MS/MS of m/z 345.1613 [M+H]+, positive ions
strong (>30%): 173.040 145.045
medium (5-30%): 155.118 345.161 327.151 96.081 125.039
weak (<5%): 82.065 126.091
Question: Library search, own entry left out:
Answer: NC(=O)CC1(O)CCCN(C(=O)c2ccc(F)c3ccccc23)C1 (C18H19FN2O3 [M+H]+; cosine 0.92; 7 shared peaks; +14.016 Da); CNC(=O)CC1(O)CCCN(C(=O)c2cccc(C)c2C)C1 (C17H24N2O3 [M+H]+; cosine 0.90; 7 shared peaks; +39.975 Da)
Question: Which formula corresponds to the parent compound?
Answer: C19H21FN2O3
Question: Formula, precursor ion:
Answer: C19H22FN2O3+
Question: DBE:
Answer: 10
Question: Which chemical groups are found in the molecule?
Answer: amide; alcohol; benzene ring; piperidine; aryl fluoride
Question: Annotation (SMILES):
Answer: CNC(=O)CC1(O)CCCN(C(=O)c2ccc(F)c3ccccc23)C1
Question: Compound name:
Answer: 2-[1-(4-fluoronaphthalene-1-carbonyl)-3-hydroxypiperidin-3-yl]-N-methylacetamide
Question: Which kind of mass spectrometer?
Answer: Bruker timsTOF Pro 2
Question: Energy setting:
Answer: stepped 20/40/60 eV
Question: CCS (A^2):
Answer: 178.8
